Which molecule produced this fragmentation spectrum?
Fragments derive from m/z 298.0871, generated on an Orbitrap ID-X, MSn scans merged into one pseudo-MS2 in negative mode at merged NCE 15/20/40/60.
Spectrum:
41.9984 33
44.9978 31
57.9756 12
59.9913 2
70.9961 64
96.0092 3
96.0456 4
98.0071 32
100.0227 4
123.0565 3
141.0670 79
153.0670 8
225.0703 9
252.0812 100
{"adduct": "[M+HCOO]-", "neutral_losses": "CH2O2 (formic acid from the adduct) to 252.0812", "formula": "C11H15N3O2S", "smiles": "Cc1ncsc1CNC(=O)C1CCNC(=O)C1"}
